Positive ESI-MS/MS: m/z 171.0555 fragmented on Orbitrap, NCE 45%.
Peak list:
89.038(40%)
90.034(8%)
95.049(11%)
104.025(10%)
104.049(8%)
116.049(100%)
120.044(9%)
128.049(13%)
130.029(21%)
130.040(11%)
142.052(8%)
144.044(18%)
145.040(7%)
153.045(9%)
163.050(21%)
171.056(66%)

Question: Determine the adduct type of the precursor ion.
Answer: [M+H-H2O]+
Question: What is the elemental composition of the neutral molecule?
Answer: C10H8N2O2
Question: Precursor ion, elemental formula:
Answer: C10H7N2O+
Question: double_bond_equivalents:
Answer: 8
Question: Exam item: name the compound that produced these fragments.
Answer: 2-(1H-pyrazol-1-yl)benzoic acid
Question: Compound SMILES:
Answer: O=C(O)c1ccccc1-n1cccn1
